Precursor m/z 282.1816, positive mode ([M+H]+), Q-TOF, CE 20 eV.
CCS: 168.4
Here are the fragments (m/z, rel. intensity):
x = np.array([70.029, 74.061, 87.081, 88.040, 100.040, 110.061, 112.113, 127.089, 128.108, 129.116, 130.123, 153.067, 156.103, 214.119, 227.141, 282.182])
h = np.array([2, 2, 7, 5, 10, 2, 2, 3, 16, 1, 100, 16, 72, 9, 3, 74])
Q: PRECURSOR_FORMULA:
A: C14H24N3O3+
Q: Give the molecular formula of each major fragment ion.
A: 214.119 C9H16N3O3+, 156.103 C8H14NO2+, 153.067 C7H9N2O2+, 130.123 C7H16NO+, 128.108 C7H14NO+, 100.040 C4H6NO2+, 88.040 C3H6NO2+, 87.081 C5H11O+
Q: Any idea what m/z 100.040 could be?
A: C4H6NO2+
Q: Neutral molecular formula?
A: C14H23N3O3
Q: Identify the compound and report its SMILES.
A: CCc1noc(C)c1NC(=O)N1CCOC(C)(CC)C1
